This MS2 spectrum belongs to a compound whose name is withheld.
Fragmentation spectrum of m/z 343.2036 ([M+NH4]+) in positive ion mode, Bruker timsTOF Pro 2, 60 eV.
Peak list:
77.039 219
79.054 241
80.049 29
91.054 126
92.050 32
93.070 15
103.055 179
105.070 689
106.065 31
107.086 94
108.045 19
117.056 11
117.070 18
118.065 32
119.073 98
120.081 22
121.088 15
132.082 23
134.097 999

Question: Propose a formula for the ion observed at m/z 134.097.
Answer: C9H12N+
Question: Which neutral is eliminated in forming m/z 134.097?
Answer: C8H19NO3S
Question: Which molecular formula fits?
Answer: C17H27NO3S
Question: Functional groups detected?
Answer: secondary amine; benzene ring
Question: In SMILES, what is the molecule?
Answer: c1(CNC2CCCC2S(C)(=O)=O)ccc(C)cc1OC(C)C
